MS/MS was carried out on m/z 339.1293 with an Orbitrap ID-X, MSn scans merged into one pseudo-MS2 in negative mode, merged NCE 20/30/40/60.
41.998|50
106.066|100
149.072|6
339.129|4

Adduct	[M-H]-
Candidate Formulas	C9H20F4N4O5 (-1.2 ppm), C18H26ClO2P (+2.0 ppm), C18H20N4OS (+2.3 ppm); 27 CHNOPSFCl formulas within 5 ppm
Formula	C18H20N4OS
Groups	urea; benzene ring; thiophene; imidazole
Smiles	Cc1ccccc1NC(=O)NCCc1nc(-c2cccs2)cn1C
